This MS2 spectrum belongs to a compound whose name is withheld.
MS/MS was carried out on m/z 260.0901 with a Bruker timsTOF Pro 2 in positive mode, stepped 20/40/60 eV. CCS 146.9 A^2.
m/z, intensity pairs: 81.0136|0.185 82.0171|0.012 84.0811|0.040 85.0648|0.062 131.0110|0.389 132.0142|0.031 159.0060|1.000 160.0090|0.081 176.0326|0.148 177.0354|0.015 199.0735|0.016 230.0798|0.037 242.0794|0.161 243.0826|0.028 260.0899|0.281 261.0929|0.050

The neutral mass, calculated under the [M+H]+ assumption, is 260.0901 - 1.0073 = 259.0828 Da.
24 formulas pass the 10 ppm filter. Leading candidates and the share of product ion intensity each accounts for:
C7H10FN7O3 -0.4 ppm, 86%
C8H14N5O3P -2.3 ppm, 84%
C12H12F3NO2 +3.1 ppm, 90%
C10H9N7O2 +4.1 ppm, 83%
C8H19FNO3PS +8.1 ppm, 85%
Formula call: C12H12F3NO2 | +3.1 ppm | RDBE 6
Proposed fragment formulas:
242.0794 C12H11F3NO+, loss of water (H2O)
230.0798 C11H11F3NO+, loss of formaldehyde (CH2O)
176.0326 C7H5F3NO+, loss of C5H8O
159.0060 C7H2F3O+, loss of C5H11NO
131.0110 C6H2F3+, loss of C6H11NO2
85.0648 C5H9O+, loss of C7H4F3NO
84.0811 C5H10N+, loss of C7H3F3O2
Parts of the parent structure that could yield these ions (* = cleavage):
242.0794 *CCC(NC(=O)c1c(F)ccc(F)c1F)C(*)C
230.0798 *CC(NC(=O)c1c(F)ccc(F)c1F)C(*)C
176.0326 *NC(=O)c1c(F)ccc(F)c1F
159.0060 *C(=O)c1c(F)ccc(F)c1F
The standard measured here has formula C12H12F3NO2 and structure CC1OCCC1NC(=O)c1c(F)ccc(F)c1F.
